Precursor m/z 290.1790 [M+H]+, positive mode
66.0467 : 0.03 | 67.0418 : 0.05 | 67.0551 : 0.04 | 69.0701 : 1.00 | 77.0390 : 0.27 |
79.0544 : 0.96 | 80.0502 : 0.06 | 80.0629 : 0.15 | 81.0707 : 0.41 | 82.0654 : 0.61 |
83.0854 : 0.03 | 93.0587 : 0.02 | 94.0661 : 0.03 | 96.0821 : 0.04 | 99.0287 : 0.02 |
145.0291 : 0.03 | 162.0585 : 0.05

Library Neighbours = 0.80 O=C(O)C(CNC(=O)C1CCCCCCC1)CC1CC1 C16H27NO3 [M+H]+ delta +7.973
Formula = C14H27NO3S
Fragments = 82.0654 C5H8N+, 79.0544 C6H7+, 69.0701 C5H9+
Groups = sulfone; alcohol; secondary amine
Smiles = CC1CC(C)CC(NCC2(O)CCS(=O)(=O)CC2)C1
Instrument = Bruker timsTOF Pro 2
Collision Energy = 60 eV
Ccs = 175.7
